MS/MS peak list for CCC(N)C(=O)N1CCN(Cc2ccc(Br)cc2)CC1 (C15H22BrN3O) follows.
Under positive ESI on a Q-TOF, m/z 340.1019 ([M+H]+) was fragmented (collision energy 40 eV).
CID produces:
85.076 9 C4H9N2+
168.965 100 C7H6Br+
175.124 2 C11H15N2+
255.048 12 C11H16BrN2+
256.056 2
257.048 15
Ion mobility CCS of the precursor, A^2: 178.8
